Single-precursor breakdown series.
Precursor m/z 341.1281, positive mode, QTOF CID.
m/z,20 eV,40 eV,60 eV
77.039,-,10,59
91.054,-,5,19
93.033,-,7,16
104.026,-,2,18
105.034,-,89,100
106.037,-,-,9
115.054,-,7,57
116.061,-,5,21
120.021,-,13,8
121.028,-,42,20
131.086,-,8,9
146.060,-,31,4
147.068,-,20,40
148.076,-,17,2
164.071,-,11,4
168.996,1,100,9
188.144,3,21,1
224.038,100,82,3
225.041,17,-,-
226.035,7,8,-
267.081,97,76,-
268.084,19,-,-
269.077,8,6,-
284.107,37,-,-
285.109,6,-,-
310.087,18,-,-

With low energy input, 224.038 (C10H10NO3S+) is the prominent product ion; with high energy input, 105.034 (C7H5O+) is.
adduct	[M+H]+
formula	C14H20N4O4S
smiles	c1c(C(=O)NCCNC(=O)NC)cccc1S(=O)(=O)NCC=C
